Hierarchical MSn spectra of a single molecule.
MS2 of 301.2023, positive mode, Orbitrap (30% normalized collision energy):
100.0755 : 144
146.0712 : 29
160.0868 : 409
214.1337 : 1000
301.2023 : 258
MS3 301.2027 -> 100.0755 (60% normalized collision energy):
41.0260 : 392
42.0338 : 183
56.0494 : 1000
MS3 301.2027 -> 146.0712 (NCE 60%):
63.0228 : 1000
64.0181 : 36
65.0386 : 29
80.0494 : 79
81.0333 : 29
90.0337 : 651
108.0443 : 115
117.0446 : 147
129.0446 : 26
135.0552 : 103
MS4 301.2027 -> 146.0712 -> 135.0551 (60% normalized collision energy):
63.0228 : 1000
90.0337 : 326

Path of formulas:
C17H25N4O+ -(C12H15N3)-> C5H10NO+
C17H25N4O+ -(C9H17NO)-> C8H8N3+
{"adduct": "[M+H]+", "formula": "C17H24N4O", "smiles": "Cc1nc(N2CCCC(CN3CCOCC3)C2)ccc1C#N"}
